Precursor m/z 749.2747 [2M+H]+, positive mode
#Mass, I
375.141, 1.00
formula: C16H26N2O4S2
smiles: CNS(=O)(=O)c1cccc(CNS(=O)(=O)CC2(C)CCCCC2)c1
instrument: Bruker timsTOF Pro 2
collision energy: 20 eV
ccs: 256.3
